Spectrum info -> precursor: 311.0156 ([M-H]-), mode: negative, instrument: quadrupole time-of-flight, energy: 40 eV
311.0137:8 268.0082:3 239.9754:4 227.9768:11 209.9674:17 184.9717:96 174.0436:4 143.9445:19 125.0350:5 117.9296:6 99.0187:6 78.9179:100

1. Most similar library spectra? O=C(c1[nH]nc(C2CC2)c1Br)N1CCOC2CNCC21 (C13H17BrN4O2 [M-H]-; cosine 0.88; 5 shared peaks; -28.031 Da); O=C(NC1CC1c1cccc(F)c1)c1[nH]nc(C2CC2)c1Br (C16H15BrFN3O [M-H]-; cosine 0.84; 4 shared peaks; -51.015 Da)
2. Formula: C11H13BrN4O2
3. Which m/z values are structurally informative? 78.9179 = bromide
4. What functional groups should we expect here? amide; lactam; piperazine; pyrazole; aryl bromide
5. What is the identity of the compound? 4-(4-bromo-3-cyclopropyl-1H-pyrazole-5-carbonyl)piperazin-2-one
6. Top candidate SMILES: O=C1CN(C(=O)c2[nH]nc(C3CC3)c2Br)CCN1
